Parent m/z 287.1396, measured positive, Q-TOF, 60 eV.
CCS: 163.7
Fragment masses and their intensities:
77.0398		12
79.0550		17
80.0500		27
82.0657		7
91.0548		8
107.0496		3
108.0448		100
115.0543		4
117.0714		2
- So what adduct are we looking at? [M+H]+
- What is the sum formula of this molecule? C16H18N2O3
- Suggested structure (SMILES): CC(C(=O)O)C(NC(=O)c1cccn1C)c1ccccc1
- Common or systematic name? 2-methyl-3-[(1-methyl-1H-pyrrol-2-yl)formamido]-3-phenylpropanoic acid
